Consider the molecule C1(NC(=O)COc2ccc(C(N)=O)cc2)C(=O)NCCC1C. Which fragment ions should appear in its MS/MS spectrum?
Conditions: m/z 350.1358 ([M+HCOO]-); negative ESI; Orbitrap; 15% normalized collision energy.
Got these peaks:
{44.9977   100 | 136.0399   9 | 304.1302   22}
